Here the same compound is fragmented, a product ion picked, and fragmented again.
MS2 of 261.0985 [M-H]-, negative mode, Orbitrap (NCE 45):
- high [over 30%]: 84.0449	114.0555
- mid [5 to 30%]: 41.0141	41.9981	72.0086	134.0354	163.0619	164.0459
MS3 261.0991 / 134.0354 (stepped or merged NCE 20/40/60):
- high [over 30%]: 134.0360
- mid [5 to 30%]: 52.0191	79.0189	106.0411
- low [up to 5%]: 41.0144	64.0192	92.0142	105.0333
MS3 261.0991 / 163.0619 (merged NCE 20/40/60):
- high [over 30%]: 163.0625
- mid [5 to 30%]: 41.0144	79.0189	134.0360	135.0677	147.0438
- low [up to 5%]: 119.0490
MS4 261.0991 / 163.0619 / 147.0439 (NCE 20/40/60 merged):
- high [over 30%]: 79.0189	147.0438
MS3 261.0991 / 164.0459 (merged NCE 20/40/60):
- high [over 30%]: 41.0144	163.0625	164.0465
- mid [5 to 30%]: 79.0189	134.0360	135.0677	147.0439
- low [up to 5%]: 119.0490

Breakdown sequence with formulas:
C12H13N4O3-, minus C6H9NO2 gives C6H4N3O-
C12H13N4O3-, minus C5H6O2 gives C7H7N4O-, minus H2N gives C7H5N3O-
C12H13N4O3-, minus C5H7NO gives C7H6N3O2-
What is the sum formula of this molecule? C12H14N4O3
Enter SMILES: C1COC(C(=O)NCc2nc(-c3ccco3)n[nH]2)C1
